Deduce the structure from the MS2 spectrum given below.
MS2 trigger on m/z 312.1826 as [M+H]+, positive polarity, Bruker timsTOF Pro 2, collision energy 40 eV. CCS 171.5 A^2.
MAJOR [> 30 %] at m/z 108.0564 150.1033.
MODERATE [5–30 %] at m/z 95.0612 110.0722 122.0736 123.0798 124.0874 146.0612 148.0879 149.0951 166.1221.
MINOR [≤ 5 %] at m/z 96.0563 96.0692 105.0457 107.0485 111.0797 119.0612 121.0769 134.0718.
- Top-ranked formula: C17H21N5O
- Identity: 2-methoxy-4-({[1-(1-methyl-1H-pyrazol-4-yl)pyrrolidin-3-yl]amino}methyl)benzonitrile
- Canonical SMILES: N#Cc1ccc(CNC2CCN(c3cnn(C)c3)C2)cc1OC
